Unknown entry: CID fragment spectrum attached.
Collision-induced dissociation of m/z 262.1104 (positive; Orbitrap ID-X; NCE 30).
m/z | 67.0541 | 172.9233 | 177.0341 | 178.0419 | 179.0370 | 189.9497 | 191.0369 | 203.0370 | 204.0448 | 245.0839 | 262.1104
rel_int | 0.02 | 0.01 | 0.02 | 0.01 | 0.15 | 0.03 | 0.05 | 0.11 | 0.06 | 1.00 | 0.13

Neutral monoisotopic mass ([M+H]+): 262.1104 - 1.0073 = 261.1031 Da
Candidate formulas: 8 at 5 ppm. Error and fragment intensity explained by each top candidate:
C14H16ClN3 -0.6 ppm, 97%
C11H19NO4S -1.4 ppm, 95%
C9H13F2N5O2 -2.3 ppm, 83%
The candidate C14H16ClN3 wins on explained fragment intensity; error -0.6 ppm, RDBE 8.
The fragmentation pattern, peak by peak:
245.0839 C14H14ClN2+, loss of ammonia (H3N)
204.0448 C11H9ClN2+, loss of C3H8N
203.0370 C11H8ClN2+, loss of C3H9N
191.0369 C10H8ClN2+, loss of C4H9N
179.0370 C9H8ClN2+, loss of C5H9N
Structural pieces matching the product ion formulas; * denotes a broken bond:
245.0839 *C(CNc1ccnc2cc(Cl)ccc12)C1CC1
204.0448 *C(*)CNc1ccnc2cc(Cl)ccc12
203.0370 *C(*)CNc1ccnc2cc(Cl)ccc12
191.0369 *CNc1ccnc2cc(Cl)ccc12
Structure: NC(CNc1ccnc2cc(Cl)ccc12)C1CC1 (C14H16ClN3).
